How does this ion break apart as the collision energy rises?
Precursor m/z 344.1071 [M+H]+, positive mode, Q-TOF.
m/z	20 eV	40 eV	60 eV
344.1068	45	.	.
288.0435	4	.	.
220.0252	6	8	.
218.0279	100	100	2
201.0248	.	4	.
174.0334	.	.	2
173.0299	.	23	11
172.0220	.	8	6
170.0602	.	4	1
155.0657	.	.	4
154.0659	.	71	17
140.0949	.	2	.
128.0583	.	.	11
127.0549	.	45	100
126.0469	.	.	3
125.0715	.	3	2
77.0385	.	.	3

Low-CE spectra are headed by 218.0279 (C11H8NO2S+); high-CE spectra are headed by 127.0549 (C10H7+).
Q: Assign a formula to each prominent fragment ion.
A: 218.0279 C11H8NO2S+; 173.0299 C10H7NS+; 154.0659 C11H8N+; 127.0549 C10H7+
Q: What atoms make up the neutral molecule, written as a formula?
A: C17H17N3O3S
Q: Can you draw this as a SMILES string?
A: CC(C)(C)c1noc(CN2c3cccc4cccc(c34)S2(=O)=O)n1
